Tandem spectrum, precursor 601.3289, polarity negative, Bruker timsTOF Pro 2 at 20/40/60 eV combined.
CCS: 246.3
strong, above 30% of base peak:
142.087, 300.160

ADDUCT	[2M-H]-
FORMULA	C18H23NO3
SMILES	O=C(O)CC1CCCCN1C(=O)Cc1ccc2c(c1)CCC2
NAME	2-{1-[2-(2,3-dihydro-1H-inden-5-yl)acetyl]piperidin-2-yl}acetic acid
